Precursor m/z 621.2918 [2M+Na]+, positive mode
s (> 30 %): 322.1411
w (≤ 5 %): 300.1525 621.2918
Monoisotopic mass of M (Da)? 299.1521
State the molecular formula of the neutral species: C18H21NO3
What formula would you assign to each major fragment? 322.1411 C18H21NNaO3+
Instrument: Bruker timsTOF Pro 2
Which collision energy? 20 eV
Collision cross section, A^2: 242.3
